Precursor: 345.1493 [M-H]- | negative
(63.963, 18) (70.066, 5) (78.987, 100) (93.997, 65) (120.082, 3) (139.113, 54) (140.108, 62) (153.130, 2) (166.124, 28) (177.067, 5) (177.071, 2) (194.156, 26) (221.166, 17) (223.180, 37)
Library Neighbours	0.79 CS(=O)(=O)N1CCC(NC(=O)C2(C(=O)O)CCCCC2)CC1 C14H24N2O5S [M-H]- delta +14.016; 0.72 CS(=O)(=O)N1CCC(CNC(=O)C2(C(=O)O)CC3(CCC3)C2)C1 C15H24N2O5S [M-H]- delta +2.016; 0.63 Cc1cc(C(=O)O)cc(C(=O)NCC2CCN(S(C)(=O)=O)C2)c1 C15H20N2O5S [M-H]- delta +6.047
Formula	C15H26N2O5S
Name	1-[(1-methanesulfonylpiperidin-4-yl)carbamoyl]cycloheptane-1-carboxylic acid
Smiles	CS(=O)(=O)N1CCC(NC(=O)C2(C(=O)O)CCCCCC2)CC1
Instrument	Bruker timsTOF Pro 2
Collision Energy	60 eV
Ccs	179.5
